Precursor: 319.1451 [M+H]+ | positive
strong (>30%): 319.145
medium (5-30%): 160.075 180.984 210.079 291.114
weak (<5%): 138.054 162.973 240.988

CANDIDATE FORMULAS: C17H19FN2O3 (-0.5 ppm), C13H18N8S (+1.0 ppm), C19H23ClO2 (-2.6 ppm); 22 CHNOPSFCl formulas within 5 ppm
FORMULA: C17H19FN2O3
PRECURSOR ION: C17H20FN2O3+
RDBE: 9
SMILES: CCOc1cn(C)c(C(=O)NCCc2ccc(F)cc2)cc1=O
INSTRUMENT: Orbitrap ID-X
COLLISION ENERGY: 20% (normalized)
